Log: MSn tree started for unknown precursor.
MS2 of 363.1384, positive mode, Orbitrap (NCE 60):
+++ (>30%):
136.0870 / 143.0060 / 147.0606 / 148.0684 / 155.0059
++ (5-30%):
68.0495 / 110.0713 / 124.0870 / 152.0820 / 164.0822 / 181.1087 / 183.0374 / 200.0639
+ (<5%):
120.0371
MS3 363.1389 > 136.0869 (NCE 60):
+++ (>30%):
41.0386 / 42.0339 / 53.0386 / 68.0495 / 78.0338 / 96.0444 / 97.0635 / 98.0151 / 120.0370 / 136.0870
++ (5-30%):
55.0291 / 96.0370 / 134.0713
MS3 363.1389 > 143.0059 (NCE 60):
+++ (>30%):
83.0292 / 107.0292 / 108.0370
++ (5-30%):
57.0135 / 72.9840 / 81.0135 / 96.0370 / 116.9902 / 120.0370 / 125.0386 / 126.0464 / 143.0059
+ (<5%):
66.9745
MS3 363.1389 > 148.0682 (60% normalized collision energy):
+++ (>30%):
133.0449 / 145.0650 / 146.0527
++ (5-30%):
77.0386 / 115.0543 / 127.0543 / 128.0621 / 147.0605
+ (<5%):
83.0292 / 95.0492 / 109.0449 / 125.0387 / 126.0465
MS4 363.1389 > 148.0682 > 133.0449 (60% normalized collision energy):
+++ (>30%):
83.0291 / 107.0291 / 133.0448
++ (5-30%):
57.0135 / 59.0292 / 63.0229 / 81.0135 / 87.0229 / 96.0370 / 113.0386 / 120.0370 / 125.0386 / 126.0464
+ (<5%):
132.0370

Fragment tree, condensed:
C18H21ClFN4O+ -(C11H11ClFNO)-> C7H10N3+
C18H21ClFN4O+ -(C11H16N4O)-> C7H5ClF+
C18H21ClFN4O+ -(C8H12ClN4O)-> C10H9F+ -(CH3)-> C9H6F+
Adduct	[M+H]+
Formula	C18H20ClFN4O
Smiles	Cc1nnc2n1CC(C(=O)NCC1(c3ccc(F)cc3Cl)CC1)CC2
